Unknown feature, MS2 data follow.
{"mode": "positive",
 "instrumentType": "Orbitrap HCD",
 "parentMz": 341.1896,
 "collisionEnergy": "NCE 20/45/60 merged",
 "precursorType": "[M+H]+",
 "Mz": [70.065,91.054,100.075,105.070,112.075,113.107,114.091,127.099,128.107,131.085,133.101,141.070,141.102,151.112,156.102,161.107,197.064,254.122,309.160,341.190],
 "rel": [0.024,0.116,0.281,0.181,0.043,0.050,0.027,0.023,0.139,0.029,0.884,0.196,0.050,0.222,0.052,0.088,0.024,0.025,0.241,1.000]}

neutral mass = 340.1821
precursor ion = C17H29N2O3S+
fragments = 141.102 C7H13N2O+; 133.101 C10H13+; 128.107 C7H14NO+; 113.107 C6H13N2+; 112.075 C6H10NO+; 100.075 C5H10NO+
diagnostic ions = 100.075 = methylene-morpholinium
formula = C17H28N2O3S
rdbe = 5
groups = tertiary amine, sulfonamide, benzene ring, morpholine
smiles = Cc1cc(C)c(C)c(S(=O)(=O)NCCCN2CCOCC2)c1C
